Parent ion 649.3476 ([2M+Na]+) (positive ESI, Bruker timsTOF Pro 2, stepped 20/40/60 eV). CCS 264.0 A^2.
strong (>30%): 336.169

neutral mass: 313.1790
formula: C18H23N3O2
fragments: 336.169 C18H23N3NaO2+
